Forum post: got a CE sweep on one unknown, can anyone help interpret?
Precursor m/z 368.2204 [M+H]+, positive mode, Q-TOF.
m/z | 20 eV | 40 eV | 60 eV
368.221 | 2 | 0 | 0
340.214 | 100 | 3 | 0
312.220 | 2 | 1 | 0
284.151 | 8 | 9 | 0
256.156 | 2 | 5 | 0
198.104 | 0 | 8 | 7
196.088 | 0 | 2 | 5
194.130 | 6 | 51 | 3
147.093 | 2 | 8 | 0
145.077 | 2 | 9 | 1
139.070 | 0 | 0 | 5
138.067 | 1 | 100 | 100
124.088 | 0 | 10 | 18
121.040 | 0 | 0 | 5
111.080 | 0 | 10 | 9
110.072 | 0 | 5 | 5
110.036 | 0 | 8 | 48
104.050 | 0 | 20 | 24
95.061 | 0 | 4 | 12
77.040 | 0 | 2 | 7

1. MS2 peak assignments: 194.130 C10H16N3O+, 138.067 C6H8N3O+, 124.088 C6H10N3+, 110.036 C4H4N3O+, 104.050 C7H6N+, 95.061 C5H7N2+
2. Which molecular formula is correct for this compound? C19H25N7O
3. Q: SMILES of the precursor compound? CCc1c(NC(=O)C(C)n2nnc(-c3ccccc3)n2)cnn1CC(C)C
